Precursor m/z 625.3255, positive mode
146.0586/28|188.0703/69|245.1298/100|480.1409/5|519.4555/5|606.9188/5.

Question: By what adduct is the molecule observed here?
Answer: [2M+H]+
Question: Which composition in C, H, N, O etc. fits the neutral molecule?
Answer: C17H20N4O2
Question: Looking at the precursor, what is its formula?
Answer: C34H41N8O4+
Question: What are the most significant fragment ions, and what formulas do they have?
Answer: 245.1298 C14H17N2O2+; 188.0703 C11H10NO2+; 146.0586 C9H8NO+
Question: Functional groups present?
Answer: amide; benzene ring; imidazole
Question: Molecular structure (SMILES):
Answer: CC(=O)N1CCc2cc(C(=O)NCCCn3ccnc3)ccc21
Question: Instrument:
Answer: Bruker timsTOF Pro 2
Question: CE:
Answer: 60 eV
Question: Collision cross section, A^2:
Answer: 228.4
